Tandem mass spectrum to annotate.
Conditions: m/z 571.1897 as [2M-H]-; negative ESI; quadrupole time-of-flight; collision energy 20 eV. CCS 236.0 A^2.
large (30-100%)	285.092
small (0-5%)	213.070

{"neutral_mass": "286.0987", "precursor_ion": "C24H35N4O8S2-", "fragments": "285.092 C12H17N2O4S-; 213.070 C9H13N2O2S-", "formula": "C12H18N2O4S", "rdbe": "5", "groups": "carboxylic acid; amide; methoxy", "smiles": "COc1cc(C(=O)N(CCC(=O)O)CC(C)C)sn1"}
